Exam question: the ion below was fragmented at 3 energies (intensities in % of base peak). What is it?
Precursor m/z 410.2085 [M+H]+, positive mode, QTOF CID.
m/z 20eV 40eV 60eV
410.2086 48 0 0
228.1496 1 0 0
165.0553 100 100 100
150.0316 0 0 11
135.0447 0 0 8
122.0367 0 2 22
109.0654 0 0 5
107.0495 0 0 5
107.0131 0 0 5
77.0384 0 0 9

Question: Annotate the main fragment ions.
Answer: 165.0553 C9H9O3+
Question: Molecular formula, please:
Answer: C23H27N3O4
Question: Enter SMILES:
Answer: c1cccc2c1CCC(N1CCN(C(=O)c3ccc(OC)cc3OC)CC1)C(=O)N2
